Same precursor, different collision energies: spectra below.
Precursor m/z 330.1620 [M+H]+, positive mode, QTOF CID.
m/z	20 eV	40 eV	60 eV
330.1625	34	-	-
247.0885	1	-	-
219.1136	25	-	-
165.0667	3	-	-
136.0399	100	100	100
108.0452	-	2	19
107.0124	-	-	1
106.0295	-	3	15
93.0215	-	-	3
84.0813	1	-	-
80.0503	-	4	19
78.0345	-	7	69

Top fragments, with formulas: 219.1136 C12H15N2O2+; 136.0399 C7H6NO2+
State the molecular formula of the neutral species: C18H20FN3O2
Give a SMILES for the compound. COc1ncccc1C(=O)N1CCC(Nc2ccc(F)cc2)CC1
